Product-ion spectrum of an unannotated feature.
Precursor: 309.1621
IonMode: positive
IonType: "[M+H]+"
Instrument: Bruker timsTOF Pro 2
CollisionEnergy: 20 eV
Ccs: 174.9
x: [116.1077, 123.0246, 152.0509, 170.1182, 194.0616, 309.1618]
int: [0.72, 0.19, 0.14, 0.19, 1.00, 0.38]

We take [M+H]+, so the intact neutral weighs 309.1621 - 1.0073 = 308.1548 Da.
Mass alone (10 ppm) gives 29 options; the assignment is C16H21FN2O3, error +3.9 ppm, RDBE 7.
Fragment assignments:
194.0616 C10H9FNO2+, loss of C6H13NO
170.1182 C9H16NO2+, loss of C7H6FNO
152.0509 C8H7FNO+, loss of C8H15NO2
123.0246 C7H4FO+, loss of C9H18N2O2
116.1077 C6H14NO+, loss of C10H8FNO2
Match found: C16H21FN2O3 / c1(C(=O)NCCC(=O)N2CCOCCC2C)ccc(F)cc1
